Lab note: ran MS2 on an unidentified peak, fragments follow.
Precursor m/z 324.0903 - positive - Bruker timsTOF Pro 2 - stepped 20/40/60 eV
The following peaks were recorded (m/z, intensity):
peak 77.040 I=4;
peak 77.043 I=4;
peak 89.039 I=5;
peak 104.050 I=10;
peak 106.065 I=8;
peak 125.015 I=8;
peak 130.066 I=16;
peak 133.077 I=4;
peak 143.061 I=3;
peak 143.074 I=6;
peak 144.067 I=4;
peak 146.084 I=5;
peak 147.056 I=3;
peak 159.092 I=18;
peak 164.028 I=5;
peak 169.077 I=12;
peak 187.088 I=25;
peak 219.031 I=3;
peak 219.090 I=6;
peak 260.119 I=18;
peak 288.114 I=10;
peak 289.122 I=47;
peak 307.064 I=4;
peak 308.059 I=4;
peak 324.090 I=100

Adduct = [M+H-CH3OH]+
Formula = C19H18ClN3O2
Smiles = COCc1cccc(NC(=O)c2n[nH]c(-c3ccc(Cl)cc3)c2C)c1
